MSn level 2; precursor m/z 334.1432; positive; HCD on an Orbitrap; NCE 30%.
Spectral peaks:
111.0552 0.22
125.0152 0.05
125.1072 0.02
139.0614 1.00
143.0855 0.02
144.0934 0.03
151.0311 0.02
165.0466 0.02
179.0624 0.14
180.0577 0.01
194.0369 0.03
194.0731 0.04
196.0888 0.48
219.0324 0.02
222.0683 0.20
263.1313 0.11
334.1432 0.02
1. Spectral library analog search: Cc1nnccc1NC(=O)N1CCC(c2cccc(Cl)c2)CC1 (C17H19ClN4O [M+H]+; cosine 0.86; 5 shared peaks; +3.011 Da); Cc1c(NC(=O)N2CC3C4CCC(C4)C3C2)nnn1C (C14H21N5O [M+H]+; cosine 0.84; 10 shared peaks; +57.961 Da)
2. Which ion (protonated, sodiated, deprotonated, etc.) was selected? [M+H]+
3. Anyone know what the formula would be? C16H20ClN5O
4. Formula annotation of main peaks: 222.0683 C12H13ClNO+; 196.0888 C11H15ClN+; 179.0624 C11H12Cl+; 139.0614 C5H7N4O+; 111.0552 C5H7N2O+
5. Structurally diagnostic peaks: 125.0152 = chlorobenzyl
6. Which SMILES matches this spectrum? C1CN(C(=O)Nc2nnn(C)c2C)CCC1c1ccc(Cl)cc1
